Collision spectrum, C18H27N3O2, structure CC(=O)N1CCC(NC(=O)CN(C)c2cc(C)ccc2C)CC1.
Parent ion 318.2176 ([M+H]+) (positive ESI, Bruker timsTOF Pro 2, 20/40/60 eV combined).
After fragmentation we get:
148.113/100 [C10H14N+]
318.218/23 [C18H28N3O2+]
132.081/11 [C9H10N+]
133.089/7 [C9H11N+]
105.070/6 [C8H9+]
118.066/4 [C8H8N+]
120.082/3 [C8H10N+]
79.055/3
77.039/2 [C6H5+]
135.104/2 [C9H13N+]
CCS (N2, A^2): 180.8
